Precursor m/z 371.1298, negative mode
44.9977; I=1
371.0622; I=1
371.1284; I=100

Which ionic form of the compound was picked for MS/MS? [M-H]-. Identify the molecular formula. C17H17F5N4. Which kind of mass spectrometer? Orbitrap ID-X. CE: NCE 20.
